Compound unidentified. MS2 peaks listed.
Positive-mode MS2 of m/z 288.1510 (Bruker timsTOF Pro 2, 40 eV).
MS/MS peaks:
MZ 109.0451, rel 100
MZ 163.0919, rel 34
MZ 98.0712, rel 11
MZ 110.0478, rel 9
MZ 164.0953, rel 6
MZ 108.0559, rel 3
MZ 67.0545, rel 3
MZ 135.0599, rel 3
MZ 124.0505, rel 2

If [M+H]+ is correct, the neutral compound is 288.1510 - 1.0073 = 287.1437 Da.
17 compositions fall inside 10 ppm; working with C16H18FN3O (+1.2 ppm; RDBE 9).
Fragment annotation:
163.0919 C11H12F+, loss of C5H7N3O
109.0451 C7H6F+, loss of C9H13N3O; fluorobenzyl
108.0559 C5H6N3+, loss of C11H13FO
98.0712 C4H8N3+, loss of C12H11FO
Bond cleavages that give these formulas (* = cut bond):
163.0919 *C1(c2ccccc2F)CCCC1
98.0712 *Nc1ccn(C)n1
Pretty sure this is Cn1ccc(NC(=O)C2(c3ccccc3F)CCCC2)n1 - formula checks out as C16H18FN3O.
